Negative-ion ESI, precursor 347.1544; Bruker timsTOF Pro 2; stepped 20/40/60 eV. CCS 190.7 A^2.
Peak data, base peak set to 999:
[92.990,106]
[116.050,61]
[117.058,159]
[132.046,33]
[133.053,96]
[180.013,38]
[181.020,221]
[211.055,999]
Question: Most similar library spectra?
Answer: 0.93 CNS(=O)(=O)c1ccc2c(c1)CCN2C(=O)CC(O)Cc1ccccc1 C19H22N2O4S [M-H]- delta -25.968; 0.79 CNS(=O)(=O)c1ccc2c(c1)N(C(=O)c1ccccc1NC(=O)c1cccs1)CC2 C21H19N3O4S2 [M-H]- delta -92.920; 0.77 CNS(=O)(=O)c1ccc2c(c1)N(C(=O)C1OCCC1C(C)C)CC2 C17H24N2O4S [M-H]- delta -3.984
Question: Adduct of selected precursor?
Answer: [M-H]-
Question: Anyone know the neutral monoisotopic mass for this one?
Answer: 348.1620
Question: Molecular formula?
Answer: C17H24N4O2S
Question: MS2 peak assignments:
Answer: 180.013 C8H6NO2S-, 117.058 C8H7N-, 116.050 C8H6N-, 92.990 CH3NO2S-
Question: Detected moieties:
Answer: aniline nitrogen, sulfonamide, benzene ring, pyrazole
Question: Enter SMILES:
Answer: CNS(=O)(=O)c1ccc2c(c1)CCN2Cc1c[nH]nc1C(C)(C)C
Question: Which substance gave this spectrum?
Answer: 1-[(3-tert-butyl-1H-pyrazol-4-yl)methyl]-N-methyl-2,3-dihydro-1H-indole-5-sulfonamide
